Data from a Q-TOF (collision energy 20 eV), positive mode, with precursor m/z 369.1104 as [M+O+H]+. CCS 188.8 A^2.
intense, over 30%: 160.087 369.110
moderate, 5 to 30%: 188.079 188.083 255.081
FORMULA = C19H17ClN4O
FRAGMENTS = 160.087 C9H10N3+
SMILES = Cn1c(CC(=O)N2CCc3ccc(Cl)cc32)nnc1-c1ccccc1
